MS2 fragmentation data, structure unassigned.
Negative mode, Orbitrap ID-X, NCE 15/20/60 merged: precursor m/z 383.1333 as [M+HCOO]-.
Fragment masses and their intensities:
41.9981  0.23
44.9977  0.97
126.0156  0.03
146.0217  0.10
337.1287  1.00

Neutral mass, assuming [M+HCOO]-: 383.1333 - 44.9982 = 338.1351 Da.
Candidate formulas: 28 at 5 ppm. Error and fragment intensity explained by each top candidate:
C10H19FN6O6 +0.3 ppm, 100%
C16H17F3N4O -1.0 ppm, 100%
C11H23N4O6P -1.3 ppm, 100%
C12H23ClN4O5 -1.8 ppm, 100%
Peak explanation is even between C16H17F3N4O and C10H19FN6O6. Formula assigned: C16H17F3N4O (-1.0 ppm, RDBE 9).
Key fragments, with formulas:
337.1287 C16H16F3N4O-, loss of formic acid from the adduct (CH2O2)
146.0217 C6H3F3N-, loss of C11H15N3O3
41.9981 CNO-, loss of C16H18F3N3O2; cyanate
Fragment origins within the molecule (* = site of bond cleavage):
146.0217 *c1ncccc1C(F)(F)F
We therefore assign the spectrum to C1CC(Cc2ncc[nH]2)CCN1C(=O)c1ncccc1C(F)(F)F, a compound of formula C16H17F3N4O.
